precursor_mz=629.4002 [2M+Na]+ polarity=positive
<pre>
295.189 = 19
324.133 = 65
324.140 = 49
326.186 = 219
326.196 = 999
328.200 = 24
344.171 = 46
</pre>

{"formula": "C16H25N5O", "fragments": "326.196 C16H25N5NaO+", "smiles": "CCn1nc(C)c(CNc2nnc(C3CCCCC3)o2)c1C", "instrument": "Bruker timsTOF Pro 2", "collision_energy": "20 eV", "ccs": "246.5"}
